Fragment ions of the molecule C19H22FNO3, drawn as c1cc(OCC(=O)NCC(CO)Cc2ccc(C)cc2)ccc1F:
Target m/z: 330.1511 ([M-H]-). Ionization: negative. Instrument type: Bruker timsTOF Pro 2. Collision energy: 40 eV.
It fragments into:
147.082 37 C10H11O-
145.065 53 C10H9O-
111.025 999 C6H4FO-
110.042 437
91.017 20 C6H3O-
90.034 21
75.009 79
